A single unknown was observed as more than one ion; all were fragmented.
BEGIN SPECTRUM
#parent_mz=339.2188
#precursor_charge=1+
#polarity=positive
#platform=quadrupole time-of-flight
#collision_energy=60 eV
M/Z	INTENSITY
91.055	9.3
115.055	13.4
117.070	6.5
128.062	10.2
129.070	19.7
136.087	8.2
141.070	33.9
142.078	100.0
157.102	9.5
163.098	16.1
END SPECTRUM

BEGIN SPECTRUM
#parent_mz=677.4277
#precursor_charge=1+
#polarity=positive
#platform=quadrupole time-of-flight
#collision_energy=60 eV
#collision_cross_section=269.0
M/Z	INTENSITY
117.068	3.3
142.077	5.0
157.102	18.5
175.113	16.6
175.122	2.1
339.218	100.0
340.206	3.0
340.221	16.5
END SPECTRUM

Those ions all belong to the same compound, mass 338.2115 from 339.2188 as [M+H]+, 338.2102 from 677.4277 as [2M+H]+.
{"formula": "C20H26N4O", "fragments": "from the [2M+H]+ precursor, 339.218 C20H27N4O+; 175.113 C12H15O+; 157.102 C12H13+; 142.077 C11H10+; 117.068 C9H9+", "smiles": "CCC(C)(C)c1ccccc1C(=O)N1CCn2c(nnc2C2CC2)C1"}
